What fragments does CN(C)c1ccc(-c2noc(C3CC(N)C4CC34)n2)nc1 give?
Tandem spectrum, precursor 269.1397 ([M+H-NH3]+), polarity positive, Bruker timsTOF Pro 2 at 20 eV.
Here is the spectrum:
77.0391 11
79.0544 38
107.0499 82
121.0768 13
148.0867 5
163.0985 100
224.1187 3
226.1333 4
251.1291 4
252.1154 2
269.1400 47
Ion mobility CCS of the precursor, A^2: 164.8
